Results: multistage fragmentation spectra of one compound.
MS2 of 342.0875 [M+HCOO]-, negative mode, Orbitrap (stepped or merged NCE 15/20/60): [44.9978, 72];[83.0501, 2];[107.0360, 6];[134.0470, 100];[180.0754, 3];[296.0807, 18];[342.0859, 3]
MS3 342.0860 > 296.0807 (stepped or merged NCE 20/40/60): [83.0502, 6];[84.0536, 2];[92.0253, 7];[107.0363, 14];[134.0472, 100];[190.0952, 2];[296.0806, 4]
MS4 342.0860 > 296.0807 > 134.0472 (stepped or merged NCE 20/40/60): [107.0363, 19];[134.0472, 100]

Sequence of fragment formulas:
C12H16N5O5S- -(CH2O2)-> C11H14N5O3S- -(C6H10O3S)-> C5H4N5-
Question: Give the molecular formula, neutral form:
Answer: C11H15N5O3S
Question: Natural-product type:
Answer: Carbohydrates > Nucleosides
Question: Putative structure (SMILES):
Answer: CSCC1OC(n2cnc3c(N)ncnc32)C(O)C1O
Question: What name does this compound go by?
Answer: 2-(6-aminopurin-9-yl)-5-(methylsulfanylmethyl)oxolane-3,4-diol
